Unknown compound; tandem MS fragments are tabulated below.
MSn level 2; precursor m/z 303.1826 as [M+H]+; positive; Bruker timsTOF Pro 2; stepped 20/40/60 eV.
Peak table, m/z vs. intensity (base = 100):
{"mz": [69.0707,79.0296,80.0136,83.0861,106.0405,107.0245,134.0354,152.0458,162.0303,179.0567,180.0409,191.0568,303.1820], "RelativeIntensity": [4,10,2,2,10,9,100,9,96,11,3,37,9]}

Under [M+H]+, neutral M equals 303.1826 - 1.0073 = 302.1753 Da.
Tolerance 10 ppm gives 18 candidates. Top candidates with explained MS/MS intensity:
C16H22N4O2 +3.5 ppm, 97%
C16H30OS2 +5.0 ppm, 17%
C11H23ClN8 +6.3 ppm, 42%
best_formula=C16H22N4O2 ppm_error=+3.5 rdbe=8
Reading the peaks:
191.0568 C8H7N4O2+, loss of C8H16
179.0567 C7H7N4O2+, loss of C9H16
162.0303 C7H4N3O2+, loss of C9H19N
134.0354 C6H4N3O+, loss of C10H19NO
106.0405 C5H4N3+, loss of C11H19NO2
69.0707 C5H9+, loss of C11H14N4O2
Structural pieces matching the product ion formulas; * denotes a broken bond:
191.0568 *CN(*)C(=O)c1ccc2[nH]c(=O)[nH]c2n1
179.0567 *N(*)C(=O)c1ccc2[nH]c(=O)[nH]c2n1
162.0303 *C(=O)c1ccc2[nH]c(=O)[nH]c2n1
134.0354 *c1ccc2[nH]c(=O)[nH]c2n1
Hit: 5-[2,3-bis(propan-2-yl)azetidine-1-carbonyl]-1H,2H,3H-imidazo[4,5-b]pyridin-2-one, C16H22N4O2, c1cc2[nH]c(=O)[nH]c2nc1C(=O)N1CC(C(C)C)C1C(C)C
